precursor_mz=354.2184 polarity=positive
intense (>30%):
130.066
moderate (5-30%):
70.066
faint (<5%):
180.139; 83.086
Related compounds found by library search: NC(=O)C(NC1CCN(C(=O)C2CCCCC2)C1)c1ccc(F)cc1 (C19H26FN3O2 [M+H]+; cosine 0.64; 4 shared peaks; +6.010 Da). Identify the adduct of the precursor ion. [M+H]+. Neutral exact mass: 353.2103. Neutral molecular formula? C21H27N3O2. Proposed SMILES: O=C(NCc1cc2ccccc2[nH]1)C1CCCN1C(=O)C1CCCCC1. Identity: 1-cyclohexanecarbonyl-N-[(1H-indol-2-yl)methyl]pyrrolidine-2-carboxamide. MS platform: Bruker timsTOF Pro 2. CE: 40 eV. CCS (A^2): 186.1.
